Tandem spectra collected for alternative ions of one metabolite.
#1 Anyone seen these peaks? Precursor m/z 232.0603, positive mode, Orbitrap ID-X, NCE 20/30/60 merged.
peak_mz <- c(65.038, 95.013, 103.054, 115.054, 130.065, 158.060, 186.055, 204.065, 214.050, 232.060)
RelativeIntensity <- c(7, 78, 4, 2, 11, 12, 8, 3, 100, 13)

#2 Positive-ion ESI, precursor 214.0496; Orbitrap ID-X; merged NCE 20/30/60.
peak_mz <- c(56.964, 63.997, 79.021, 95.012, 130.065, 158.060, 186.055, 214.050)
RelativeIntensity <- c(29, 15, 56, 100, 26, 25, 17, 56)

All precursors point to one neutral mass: 231.0530 from 232.0603 as [M+H]+, 231.0529 from 214.0496 as [M+H-H2O]+.
Determine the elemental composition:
C12H9NO4
Peak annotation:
from the [M+H-H2O]+ precursor, 186.055 C11H8NO2+; 158.060 C10H8NO+; 95.012 C5H3O2+
Candidate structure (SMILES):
C(=O)(O)c1cccc(NC(=O)c2ccco2)c1
Give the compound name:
3-(furan-2-amido)benzoic acid
